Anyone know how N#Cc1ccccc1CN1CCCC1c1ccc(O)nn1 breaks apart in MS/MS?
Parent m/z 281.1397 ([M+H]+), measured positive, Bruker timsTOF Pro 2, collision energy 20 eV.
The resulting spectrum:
116.051 4 C8H6N+
133.077 14 C8H9N2+
145.077 8 C9H9N2+
149.072 48 C8H9N2O+
185.108 97 C12H13N2+
281.141 100 C16H17N4O+
CCS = 162.6
